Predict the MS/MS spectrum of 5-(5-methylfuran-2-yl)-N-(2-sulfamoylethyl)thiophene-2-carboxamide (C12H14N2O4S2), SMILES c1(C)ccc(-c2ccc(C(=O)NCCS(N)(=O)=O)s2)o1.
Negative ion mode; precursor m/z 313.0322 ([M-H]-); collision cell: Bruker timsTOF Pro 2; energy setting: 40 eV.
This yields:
minor: 149.002 [C3H5N2O3S-]
intermediate: 163.022 [C9H7OS-] / 61.971 [NOS-] / 78.973 [HNO2S-] / 93.997 [CH4NO2S-] / 63.962 [O2S-] / 105.997 [C2H4NO2S-]
dominant: 79.981 [H2NO2S-]
